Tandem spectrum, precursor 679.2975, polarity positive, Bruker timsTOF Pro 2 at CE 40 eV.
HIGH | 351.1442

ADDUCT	[2M+Na]+
FORMULA	C17H20N4O3
RDBE	10
